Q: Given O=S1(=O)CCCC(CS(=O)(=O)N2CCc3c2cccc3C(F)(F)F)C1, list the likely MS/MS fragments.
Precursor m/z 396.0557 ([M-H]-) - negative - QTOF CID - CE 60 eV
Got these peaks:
dominant (30-100%): m/z 184.0381 [C9H5F3N-]	186.0534 [C9H7F3N-]
intermediate (5-30%): m/z 126.0340
minor (0-5%): m/z 63.9625 [O2S-]	93.0013 [C2H5O2S-]	146.0407 [C9H5FN-]	159.0423 [C8H6F3-]
